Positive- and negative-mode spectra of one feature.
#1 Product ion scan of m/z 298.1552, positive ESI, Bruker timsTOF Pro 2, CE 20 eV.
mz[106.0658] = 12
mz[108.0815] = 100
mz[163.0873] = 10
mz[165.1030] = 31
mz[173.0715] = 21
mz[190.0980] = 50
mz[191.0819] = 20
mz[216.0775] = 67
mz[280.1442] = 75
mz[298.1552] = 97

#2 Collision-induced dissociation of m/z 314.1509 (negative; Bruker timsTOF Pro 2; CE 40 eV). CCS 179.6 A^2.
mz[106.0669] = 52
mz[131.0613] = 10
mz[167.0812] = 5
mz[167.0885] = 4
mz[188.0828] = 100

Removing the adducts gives 315.1585 from 298.1552 as [M+H-H2O]+, 315.1582 from 314.1509 as [M-H]-.
1. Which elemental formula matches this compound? C17H21N3O3
2. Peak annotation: from the [M+H-H2O]+ precursor, 280.1442 C17H18N3O+; 216.0775 C11H10N3O2+; 190.0980 C10H12N3O+; 165.1030 C9H13N2O+; 108.0815 C7H10N+
3. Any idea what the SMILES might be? Cc1ccc(NC(=O)Cc2noc(CC3(O)CCCC3)n2)cc1
